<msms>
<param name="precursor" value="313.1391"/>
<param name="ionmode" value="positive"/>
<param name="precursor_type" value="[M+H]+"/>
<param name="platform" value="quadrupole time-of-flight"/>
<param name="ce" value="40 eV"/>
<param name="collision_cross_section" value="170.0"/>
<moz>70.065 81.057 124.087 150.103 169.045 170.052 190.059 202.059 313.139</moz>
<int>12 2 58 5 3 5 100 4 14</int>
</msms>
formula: C13H15F3N6
smiles: CC(C)c1nnc2n1CCN(c1nccc(C(F)(F)F)n1)C2
